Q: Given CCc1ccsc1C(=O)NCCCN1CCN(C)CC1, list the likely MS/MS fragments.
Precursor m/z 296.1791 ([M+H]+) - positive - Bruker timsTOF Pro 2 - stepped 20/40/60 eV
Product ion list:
INTENSE (over 30%):
139.0219 [C7H7OS+]; 296.1800 [C15H26N3OS+]; 196.0798 [C10H14NOS+]
MODERATE (5 to 30%):
111.0269 [C6H7S+]
FAINT (up to 5%):
97.0112 [C5H5S+]
